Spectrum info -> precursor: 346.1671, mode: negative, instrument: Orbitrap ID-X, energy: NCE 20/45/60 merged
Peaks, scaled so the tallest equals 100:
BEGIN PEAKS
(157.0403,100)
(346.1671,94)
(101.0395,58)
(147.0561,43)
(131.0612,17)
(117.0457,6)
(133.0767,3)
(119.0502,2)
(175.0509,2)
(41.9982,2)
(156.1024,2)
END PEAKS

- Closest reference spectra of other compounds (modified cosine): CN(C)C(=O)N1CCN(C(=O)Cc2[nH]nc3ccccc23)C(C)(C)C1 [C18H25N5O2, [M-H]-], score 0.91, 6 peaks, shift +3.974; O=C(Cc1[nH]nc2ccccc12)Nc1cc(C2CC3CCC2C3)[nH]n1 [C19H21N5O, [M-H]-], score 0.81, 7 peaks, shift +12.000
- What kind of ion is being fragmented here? [M-H]-
- Neutral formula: C20H21N5O
- Give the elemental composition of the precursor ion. C20H20N5O-
- Are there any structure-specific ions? 41.9982 = cyanate
- Enter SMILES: C(=O)(Cc1[nH]nc2ccccc12)N1Cc2ncccc2N2CCCC2C1
